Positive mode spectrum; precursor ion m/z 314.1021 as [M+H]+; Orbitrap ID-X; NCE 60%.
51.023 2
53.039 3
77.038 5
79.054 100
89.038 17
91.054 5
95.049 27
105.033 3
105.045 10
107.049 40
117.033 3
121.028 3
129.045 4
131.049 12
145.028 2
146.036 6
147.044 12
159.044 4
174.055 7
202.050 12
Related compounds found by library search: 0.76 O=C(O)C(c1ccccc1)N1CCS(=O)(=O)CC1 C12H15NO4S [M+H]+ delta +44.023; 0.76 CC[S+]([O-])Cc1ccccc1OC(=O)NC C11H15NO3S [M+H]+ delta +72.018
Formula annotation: C17H15NO5
What's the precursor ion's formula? C17H16NO5+
What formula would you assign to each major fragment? 131.049 C9H7O+; 107.049 C7H7O+; 95.049 C6H7O+; 89.038 C7H5+; 79.054 C6H7+
Is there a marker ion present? 77.038 = phenyl
What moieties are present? amide, alcohol, benzene ring, furan
Elucidated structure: O=C(NCCC(O)c1ccco1)c1cc(=O)c2ccccc2o1
